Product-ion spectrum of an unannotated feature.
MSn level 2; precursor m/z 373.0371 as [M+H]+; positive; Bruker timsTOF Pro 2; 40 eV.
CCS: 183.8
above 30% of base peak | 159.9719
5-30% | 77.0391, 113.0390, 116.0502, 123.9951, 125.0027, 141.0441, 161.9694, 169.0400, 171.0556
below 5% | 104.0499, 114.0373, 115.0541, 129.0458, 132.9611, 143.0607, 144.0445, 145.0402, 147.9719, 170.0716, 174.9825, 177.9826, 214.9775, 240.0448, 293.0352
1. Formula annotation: C16H10Cl2N6O
2. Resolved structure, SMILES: O=c1c2cnn(-c3ccccc3)c2nnn1Cc1ncc(Cl)cc1Cl
3. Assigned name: 3-[(3,5-dichloropyridin-2-yl)methyl]-7-phenyl-3H,4H,7H-pyrazolo[3,4-d][1,2,3]triazin-4-one
